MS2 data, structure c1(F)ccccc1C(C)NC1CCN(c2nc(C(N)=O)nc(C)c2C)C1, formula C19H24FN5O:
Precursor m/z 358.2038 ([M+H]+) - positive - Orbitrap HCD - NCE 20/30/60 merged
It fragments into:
moz <- c(70.065, 103.054, 123.060, 146.071, 163.098, 174.102, 191.129, 192.113, 219.124, 236.151, 358.204)
int <- c(4, 26, 28, 2, 39, 6, 10, 9, 8, 100, 54)
